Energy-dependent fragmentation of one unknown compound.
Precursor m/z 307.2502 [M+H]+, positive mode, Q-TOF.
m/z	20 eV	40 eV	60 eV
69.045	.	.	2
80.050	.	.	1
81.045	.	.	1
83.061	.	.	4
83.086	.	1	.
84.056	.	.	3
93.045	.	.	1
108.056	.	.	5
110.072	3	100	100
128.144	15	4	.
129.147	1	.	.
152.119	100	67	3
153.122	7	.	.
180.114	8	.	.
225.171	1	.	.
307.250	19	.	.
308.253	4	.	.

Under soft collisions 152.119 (C8H14N3+) leads; under hard collisions 110.072 (C5H8N3+) leads.
So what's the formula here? C17H30N4O. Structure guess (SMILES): C1CCCCC1N(CC)C(=O)C(C)Nc1ccn(C(C)C)n1. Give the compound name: N-cyclohexyl-N-ethyl-2-{[1-(propan-2-yl)-1H-pyrazol-3-yl]amino}propanamide.
